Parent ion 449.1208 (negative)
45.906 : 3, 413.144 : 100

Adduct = [M+Cl]-
Formula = C18H21F3N4O4
Fragments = 413.144 C18H20F3N4O4-
Neutral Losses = ClH (hydrogen chloride) to 413.144
Groups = amide, imide, tertiary amine, urea, benzene ring, piperidine, trifluoromethyl
Smiles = CCN1CCC2(CC1)NC(=O)N(CC(=O)Nc1ccc(OC(F)(F)F)cc1)C2=O
Instrument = Orbitrap ID-X
Collision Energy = NCE 15%
